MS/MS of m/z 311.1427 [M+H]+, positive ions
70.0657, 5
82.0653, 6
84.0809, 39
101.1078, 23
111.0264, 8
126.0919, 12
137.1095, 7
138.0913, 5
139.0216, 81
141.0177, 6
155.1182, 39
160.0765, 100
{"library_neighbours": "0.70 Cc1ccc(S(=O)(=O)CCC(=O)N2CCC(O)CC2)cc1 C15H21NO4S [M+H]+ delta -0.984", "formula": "C15H22N2O3S", "fragments": "155.1182 C8H15N2O+, 139.0216 C7H7OS+, 126.0919 C7H12NO+, 101.1078 C5H13N2+, 84.0809 C5H10N+", "diagnostic_ions": "70.0657 = pyrrolinium (proline/pyrrolidine immonium)", "name": "1-[3-(aminomethyl)pyrrolidin-1-yl]-3-(4-methylbenzenesulfonyl)propan-1-one", "smiles": "Cc1ccc(S(=O)(=O)CCC(=O)N2CCC(CN)C2)cc1", "instrument": "Bruker timsTOF Pro 2", "collision_energy": "40 eV", "ccs": "170.3"}
